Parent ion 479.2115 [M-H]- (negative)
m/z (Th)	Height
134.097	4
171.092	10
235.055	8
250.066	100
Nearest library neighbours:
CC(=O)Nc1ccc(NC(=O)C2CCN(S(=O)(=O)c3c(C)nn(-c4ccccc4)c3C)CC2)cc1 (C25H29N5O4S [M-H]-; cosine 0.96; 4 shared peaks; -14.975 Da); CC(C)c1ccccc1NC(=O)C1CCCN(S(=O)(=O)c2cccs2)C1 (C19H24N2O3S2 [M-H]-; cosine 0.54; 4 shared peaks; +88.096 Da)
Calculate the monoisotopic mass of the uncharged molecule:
480.2195
Possible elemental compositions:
C25H36O7S (+1.3 ppm), C26H32N4O3S (-1.5 ppm), C27H38Cl2O3 (-2.1 ppm); 117 CHNOPSFCl formulas within 5 ppm
Suggest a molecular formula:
C26H32N4O3S
What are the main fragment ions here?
250.066 C11H12N3O2S-; 235.055 C11H11N2O2S-; 134.097 C9H12N-
Detected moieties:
amide, sulfonamide, benzene ring, piperidine, pyrazole
Q: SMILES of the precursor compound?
Cc1cc(C)c(NC(=O)C2CCN(S(=O)(=O)c3c(C)nn(-c4ccccc4)c3C)CC2)c(C)c1
Name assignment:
1-[(3,5-DIMETHYL-1-PHENYL-1H-PYRAZOL-4-YL)SULFONYL]-N-(2,4,6-TRIMETHYLPHENYL)PIPERIDINE-4-CARBOXAMIDE
Instrument:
Orbitrap ID-X
Which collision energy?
45% (normalized)
